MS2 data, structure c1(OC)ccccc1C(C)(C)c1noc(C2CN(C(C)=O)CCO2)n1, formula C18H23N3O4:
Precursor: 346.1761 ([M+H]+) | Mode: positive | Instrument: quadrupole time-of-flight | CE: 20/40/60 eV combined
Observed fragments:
77.039 7 C6H5+
86.061 21 C4H8NO+
91.055 37 C7H7+
120.046 5 C7H6NO+
121.065 56
128.070 6 C6H10NO2+
131.073 4
133.055 3
134.063 9
149.097 68 C10H13O+
159.068 11
164.107 9
174.092 100
191.118 15 C11H15N2O+
261.124 26 C14H17N2O3+
346.177 28 C18H24N3O4+
CCS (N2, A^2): 172.5
